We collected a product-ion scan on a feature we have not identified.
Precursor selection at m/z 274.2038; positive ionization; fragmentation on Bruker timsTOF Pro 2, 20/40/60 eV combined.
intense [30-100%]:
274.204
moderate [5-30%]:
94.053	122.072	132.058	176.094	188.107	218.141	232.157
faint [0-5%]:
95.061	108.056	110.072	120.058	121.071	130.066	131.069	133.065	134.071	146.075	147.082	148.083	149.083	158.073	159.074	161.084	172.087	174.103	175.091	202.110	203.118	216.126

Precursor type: [M+H]+
Computed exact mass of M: 273.1953
State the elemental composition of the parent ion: C15H24N5+
Which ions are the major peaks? 232.157 C12H18N5+, 218.141 C11H16N5+, 176.094 C8H10N5+
Calculated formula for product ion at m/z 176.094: C8H10N5+
Neutral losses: C3H6 (propene) to 232.157, C4H8 (butene) to 218.141
Neutral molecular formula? C15H23N5
RDBE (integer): 7
Key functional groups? aniline nitrogen, pyrazole, pyrimidine
Proposed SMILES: Cc1cc(Nc2cnn(CC(C)C)c2C(C)C)ncn1
